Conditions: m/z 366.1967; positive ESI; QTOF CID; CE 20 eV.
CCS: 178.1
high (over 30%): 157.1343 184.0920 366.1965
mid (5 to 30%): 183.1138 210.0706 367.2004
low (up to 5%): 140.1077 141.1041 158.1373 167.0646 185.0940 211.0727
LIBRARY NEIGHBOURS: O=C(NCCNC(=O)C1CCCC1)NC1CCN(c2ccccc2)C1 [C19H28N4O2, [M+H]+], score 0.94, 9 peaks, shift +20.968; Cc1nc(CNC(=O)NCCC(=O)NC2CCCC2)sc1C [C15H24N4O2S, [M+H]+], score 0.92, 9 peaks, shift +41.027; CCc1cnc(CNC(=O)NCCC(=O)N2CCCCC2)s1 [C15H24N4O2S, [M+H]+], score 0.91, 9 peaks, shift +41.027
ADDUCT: [M+H]+
CANDIDATE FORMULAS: C17H24F5N3 (+1.1 ppm), C14H25F6N3O (-2.1 ppm), C17H27N5O2S (+2.4 ppm), C12H27F4N5OS (+6.0 ppm); 42 CHNOPSFCl formulas within 10 ppm
FORMULA: C17H27N5O2S
SMILES: C1(CNC(=O)NC2CCN(c3nccs3)CC2)CCCN(C(C)=O)C1
NAME: 3-[(1-acetylpiperidin-3-yl)methyl]-1-[1-(1,3-thiazol-2-yl)piperidin-4-yl]urea
